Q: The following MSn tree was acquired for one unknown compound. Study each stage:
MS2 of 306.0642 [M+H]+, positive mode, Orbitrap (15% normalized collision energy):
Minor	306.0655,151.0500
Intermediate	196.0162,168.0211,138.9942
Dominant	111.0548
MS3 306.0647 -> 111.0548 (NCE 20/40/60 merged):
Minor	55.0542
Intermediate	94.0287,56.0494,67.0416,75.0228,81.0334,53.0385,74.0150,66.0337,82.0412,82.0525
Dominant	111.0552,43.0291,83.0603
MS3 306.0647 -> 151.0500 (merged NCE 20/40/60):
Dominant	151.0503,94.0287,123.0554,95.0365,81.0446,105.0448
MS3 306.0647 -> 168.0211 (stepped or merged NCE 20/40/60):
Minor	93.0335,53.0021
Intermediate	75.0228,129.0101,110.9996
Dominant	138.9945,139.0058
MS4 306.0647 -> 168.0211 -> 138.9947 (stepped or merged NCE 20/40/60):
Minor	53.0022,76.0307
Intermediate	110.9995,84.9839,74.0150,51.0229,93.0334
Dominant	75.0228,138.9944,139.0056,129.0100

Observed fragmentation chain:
C14H13ClN3O3+ -(C9H6ClNO2)-> C5H7N2O+
C14H13ClN3O3+ -(C7H6ClNO)-> C7H7N2O2+
C14H13ClN3O3+ -(C6H6N2O2)-> C8H7ClNO+ -(CH3N)-> C7H4ClO+
What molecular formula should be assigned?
C14H12ClN3O3
In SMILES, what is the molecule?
O=C(CNC(=O)c1ccc(Cl)cc1)NN=Cc1ccoc1
